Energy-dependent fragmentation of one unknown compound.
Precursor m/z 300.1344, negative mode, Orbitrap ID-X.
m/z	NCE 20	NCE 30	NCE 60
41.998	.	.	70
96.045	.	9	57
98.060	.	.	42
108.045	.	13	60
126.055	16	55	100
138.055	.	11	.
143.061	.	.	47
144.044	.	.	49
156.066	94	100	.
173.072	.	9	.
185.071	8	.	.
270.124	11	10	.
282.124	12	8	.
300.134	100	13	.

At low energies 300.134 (C16H18N3O3-) dominates the spectrum; 126.055 (C6H8NO2-) does so at high energies.
Determine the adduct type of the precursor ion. [M-H]-. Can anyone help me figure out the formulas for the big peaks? 282.124 C16H16N3O2-; 270.124 C15H16N3O2-; 156.066 C7H10NO3-; 144.044 C9H6NO-; 143.061 C9H7N2-; 138.055 C7H8NO2-; 126.055 C6H8NO2-; 108.045 C6H6NO-. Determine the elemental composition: C16H19N3O3. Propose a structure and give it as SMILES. O=C(NCC(O)c1ccc(-n2cccn2)cc1)C1CCOC1.
